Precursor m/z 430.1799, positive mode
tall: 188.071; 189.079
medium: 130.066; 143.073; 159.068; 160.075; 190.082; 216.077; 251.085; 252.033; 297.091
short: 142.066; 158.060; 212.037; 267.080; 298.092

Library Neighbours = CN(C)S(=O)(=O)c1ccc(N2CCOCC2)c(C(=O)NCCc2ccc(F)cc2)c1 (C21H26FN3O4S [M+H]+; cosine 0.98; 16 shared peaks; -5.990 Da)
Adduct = [M+H]+
Formula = C22H27N3O4S
Fragments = 297.091 C13H17N2O4S+, 189.079 C11H11NO2+, 188.071 C11H10NO2+
Smiles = c1cc(N2CCOCC2)c(C(=O)N2CCCc3ccccc32)cc1S(=O)(=O)N(C)C
Name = N,N-dimethyl-4-(morpholin-4-yl)-3-(1,2,3,4-tetrahydroquinoline-1-carbonyl)benzene-1-sulfonamide
Instrument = Bruker timsTOF Pro 2
Collision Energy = 40 eV
Ccs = 198.7
